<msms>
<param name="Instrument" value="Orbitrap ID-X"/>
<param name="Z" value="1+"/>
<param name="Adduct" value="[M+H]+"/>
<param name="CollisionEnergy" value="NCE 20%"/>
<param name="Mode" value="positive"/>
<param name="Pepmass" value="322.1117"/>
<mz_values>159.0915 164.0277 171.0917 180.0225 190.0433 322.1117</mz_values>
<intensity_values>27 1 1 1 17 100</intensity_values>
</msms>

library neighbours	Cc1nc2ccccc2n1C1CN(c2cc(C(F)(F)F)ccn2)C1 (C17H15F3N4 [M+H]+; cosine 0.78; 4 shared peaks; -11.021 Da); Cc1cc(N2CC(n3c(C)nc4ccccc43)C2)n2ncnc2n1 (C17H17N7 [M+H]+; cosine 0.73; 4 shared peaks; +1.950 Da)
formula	C17H15N5S
precursor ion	C17H16N5S+
fragments	190.0433 C9H8N3S+, 159.0915 C10H11N2+
smiles	Cc1nc2ccccc2n1C1CN(c2nc3cnccc3s2)C1
